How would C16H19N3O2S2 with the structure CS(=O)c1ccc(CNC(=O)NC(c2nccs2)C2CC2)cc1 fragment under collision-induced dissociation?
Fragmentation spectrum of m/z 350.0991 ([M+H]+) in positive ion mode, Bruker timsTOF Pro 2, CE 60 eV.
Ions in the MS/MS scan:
strong (>30%): 123.014 136.022 138.038
medium (5-30%): 98.007 99.014 105.058 107.050
weak (<5%): 78.035 80.050 94.066 104.050 111.027
